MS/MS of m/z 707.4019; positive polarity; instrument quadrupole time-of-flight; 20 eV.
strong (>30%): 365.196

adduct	[2M+Na]+
neutral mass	342.2056
formula	C19H26N4O2
